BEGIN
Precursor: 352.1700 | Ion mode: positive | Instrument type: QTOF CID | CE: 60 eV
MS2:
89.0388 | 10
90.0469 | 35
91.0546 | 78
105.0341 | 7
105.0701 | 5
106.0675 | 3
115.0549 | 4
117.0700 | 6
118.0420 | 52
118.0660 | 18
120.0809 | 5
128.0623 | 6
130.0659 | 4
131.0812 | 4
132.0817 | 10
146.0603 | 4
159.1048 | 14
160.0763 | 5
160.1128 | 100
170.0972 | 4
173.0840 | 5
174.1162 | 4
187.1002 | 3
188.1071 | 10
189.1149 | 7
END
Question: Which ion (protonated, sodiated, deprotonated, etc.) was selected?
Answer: [M+H]+
Question: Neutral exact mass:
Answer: 351.1617
Question: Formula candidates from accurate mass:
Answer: C17H23ClFN5 (+0.3 ppm), C17H25N3O3S (+3.0 ppm), C10H22FN9O2S (+7.4 ppm), C15H24F3N3OS (+10.0 ppm); 48 CHNOPSFCl formulas within 10 ppm
Question: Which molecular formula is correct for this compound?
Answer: C17H25N3O3S
Question: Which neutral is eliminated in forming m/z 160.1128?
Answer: C6H12N2O3S
Question: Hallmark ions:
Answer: 105.0341 = benzoyl, 91.0546 = benzyl/tropylium
Question: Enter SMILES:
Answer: CS(=O)(=O)N1CCN(Cc2ccc(C(=O)N3CCCC3)cc2)CC1
